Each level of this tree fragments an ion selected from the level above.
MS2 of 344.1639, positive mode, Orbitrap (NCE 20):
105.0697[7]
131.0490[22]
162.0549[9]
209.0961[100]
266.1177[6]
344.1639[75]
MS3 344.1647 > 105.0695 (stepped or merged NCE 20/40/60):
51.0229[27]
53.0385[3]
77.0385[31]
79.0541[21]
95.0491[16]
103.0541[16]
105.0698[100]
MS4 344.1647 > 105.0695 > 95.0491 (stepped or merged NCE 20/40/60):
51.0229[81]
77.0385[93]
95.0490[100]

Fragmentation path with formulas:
C23H22NO2+ -(C15H13NO2)-> C8H9+
How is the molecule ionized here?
[M+H]+
Which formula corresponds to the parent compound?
C23H21NO2
Predicted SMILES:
C(Cc1ccccc1)c1ccccc1C(=O)Nc1cccc(C(C)=O)c1
